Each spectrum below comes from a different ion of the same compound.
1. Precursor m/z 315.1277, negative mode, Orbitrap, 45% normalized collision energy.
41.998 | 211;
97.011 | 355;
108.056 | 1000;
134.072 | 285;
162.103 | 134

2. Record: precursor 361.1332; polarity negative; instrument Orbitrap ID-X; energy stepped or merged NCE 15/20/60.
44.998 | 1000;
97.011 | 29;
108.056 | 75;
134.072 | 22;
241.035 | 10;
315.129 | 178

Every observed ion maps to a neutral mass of 316.1350 from 315.1277 as [M-H]-; 316.1350 from 361.1332 as [M+HCOO]-.
Neutral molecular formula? C16H20N4OS
Fragmentation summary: from the [M-H]- precursor, 162.103 C9H12N3-; 134.072 C7H8N3-; 108.056 C5H6N3-; 97.011 C5H5S-; 41.998 CNO-
What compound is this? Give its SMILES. Cc1csc(C(=O)N2CCC(Nc3cc(C)ncn3)CC2)c1
State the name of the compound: 6-methyl-N-[1-(4-methylthiophene-2-carbonyl)piperidin-4-yl]pyrimidin-4-amine
